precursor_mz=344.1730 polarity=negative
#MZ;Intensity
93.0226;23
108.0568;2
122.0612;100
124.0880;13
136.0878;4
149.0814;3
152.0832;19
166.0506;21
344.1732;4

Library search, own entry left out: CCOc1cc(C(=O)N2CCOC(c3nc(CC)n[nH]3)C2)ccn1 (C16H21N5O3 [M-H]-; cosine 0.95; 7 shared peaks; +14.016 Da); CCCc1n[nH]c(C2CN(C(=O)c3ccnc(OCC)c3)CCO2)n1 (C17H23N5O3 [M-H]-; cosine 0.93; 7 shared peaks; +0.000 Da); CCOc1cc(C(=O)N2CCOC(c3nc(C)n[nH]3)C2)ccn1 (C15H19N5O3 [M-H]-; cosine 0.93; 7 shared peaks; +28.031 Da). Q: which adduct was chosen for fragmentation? [M-H]-. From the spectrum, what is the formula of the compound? C17H23N5O3. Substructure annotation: amide; pyridine; morpholine. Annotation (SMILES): c1(C(C)C)n[nH]c(C2CN(C(=O)c3ccnc(OCC)c3)CCO2)n1. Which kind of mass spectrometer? Bruker timsTOF Pro 2. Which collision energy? 40 eV. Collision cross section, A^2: 183.0.
